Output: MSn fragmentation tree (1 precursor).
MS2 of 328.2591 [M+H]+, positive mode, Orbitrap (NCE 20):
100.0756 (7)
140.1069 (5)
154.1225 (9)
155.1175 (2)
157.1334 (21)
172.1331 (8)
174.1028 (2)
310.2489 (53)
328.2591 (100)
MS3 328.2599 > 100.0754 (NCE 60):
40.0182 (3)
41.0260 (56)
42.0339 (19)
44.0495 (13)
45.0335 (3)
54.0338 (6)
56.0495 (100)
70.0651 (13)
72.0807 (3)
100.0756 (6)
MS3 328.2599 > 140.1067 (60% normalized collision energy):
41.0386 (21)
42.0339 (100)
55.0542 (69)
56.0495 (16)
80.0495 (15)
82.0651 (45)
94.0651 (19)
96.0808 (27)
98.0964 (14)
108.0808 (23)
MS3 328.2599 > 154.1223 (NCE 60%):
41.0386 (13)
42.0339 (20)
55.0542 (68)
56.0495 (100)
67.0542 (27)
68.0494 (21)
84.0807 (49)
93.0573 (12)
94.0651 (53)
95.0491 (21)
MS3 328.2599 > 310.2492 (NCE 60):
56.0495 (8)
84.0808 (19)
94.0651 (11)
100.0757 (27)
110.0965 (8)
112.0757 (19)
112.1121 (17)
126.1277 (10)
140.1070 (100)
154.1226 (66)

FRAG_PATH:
C17H34N3O3+ -(C12H24N2O2)-> C5H10NO+
C17H34N3O3+ -(C9H20N2O2)-> C8H14NO+
C17H34N3O3+ -(C8H18N2O2)-> C9H16NO+
C17H34N3O3+ -(H2O)-> C17H32N3O2+
Which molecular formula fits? C17H33N3O3. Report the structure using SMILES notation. OC(C)(CNC(=O)C1CCN(C(C)C)CC1)CN1CCOCC1.
